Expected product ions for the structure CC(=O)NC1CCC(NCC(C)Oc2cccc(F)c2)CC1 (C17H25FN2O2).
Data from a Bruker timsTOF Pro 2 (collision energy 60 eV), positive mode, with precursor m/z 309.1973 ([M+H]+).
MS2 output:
```
(77.0388 13)
(79.0545 71)
(81.0702 100)
(82.0657 6)
(98.0967 45)
(125.0387 3)
```
CCS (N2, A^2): 176.6
